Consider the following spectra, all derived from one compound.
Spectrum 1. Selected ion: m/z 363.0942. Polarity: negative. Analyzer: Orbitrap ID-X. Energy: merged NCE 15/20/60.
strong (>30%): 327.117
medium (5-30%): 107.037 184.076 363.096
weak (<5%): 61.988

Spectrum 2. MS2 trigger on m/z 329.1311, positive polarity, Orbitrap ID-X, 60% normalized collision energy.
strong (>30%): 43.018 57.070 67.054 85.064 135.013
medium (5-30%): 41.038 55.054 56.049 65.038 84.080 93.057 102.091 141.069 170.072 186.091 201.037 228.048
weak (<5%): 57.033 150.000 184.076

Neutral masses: 328.1248 from 363.0942 as [M+Cl]-; 328.1238 from 329.1311 as [M+H]+.
FORMULA: C18H20N2O2S
FRAGMENTS: from the [M+H]+ precursor, 135.013 C7H5NS+, 85.064 C5H9O+, 67.054 C5H7+, 57.070 C4H9+, 43.018 C2H3O+
SMILES: S=C(NCC1CCCO1)Nc1ccc(Oc2ccccc2)cc1
